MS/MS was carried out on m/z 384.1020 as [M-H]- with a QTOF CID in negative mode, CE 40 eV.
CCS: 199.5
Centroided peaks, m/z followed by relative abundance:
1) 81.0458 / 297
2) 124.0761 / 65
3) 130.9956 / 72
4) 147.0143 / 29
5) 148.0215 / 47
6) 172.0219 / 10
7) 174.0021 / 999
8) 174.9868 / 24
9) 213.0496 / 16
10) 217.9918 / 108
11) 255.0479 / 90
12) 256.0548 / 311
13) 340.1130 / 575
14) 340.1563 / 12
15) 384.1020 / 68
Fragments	340.1130 C18H18N3O2S-; 256.0548 C13H10N3OS-; 217.9918 C10H4NO3S-; 174.0021 C9H4NOS-; 81.0458 C4H5N2-
Formula	C19H19N3O4S
Smiles	Cc1cc(C(=O)Nc2ccc3sc(C(=O)O)cc3c2)n(C2CCOCC2)n1
